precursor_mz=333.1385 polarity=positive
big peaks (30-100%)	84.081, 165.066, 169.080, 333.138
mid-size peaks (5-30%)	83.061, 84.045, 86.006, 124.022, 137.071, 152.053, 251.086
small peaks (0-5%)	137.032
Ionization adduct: [M+H]+
MolecularFormula: C16H20N4O2S
Q: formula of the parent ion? C16H21N4O2S+
SMILES: O=C(CCc1nc(C2CC2)no1)N1CCCCC1c1nccs1
Compound: 3-(3-cyclopropyl-1,2,4-oxadiazol-5-yl)-1-[2-(1,3-thiazol-2-yl)piperidin-1-yl]propan-1-one
MS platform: Bruker timsTOF Pro 2
CE: stepped 20/40/60 eV
CCS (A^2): 171.8
